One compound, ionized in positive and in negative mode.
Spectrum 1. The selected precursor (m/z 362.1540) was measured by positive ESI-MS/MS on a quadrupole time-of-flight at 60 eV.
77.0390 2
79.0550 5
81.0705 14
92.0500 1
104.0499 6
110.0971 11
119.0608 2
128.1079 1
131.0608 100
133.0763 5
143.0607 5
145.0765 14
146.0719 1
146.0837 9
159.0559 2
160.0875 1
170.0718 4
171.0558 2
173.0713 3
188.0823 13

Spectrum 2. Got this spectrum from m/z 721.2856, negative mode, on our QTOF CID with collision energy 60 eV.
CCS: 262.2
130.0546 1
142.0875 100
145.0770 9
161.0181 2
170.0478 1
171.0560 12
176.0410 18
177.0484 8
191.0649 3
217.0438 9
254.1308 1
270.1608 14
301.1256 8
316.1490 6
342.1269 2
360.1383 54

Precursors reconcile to 361.1467 from 362.1540 as [M+H]+; 361.1464 from 721.2856 as [2M-H]-.
1. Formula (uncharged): C18H23N3O3S
2. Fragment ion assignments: from the [M+H]+ precursor, 188.0823 C10H10N3O+; 145.0765 C9H9N2+; 131.0608 C8H7N2+; 110.0971 C7H12N+; 81.0705 C6H9+
3. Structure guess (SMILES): CSCc1nc2ccccc2n1CC(=O)NC1(C(=O)O)CCCCC1
